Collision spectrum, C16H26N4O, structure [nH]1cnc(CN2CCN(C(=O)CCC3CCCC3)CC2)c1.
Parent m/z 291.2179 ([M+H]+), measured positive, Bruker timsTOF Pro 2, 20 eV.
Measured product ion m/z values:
81.0448 = 124,
87.0922 = 139,
107.0866 = 23,
167.1292 = 603,
194.1528 = 20,
211.1802 = 999,
291.2184 = 856
Collision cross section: 181.9
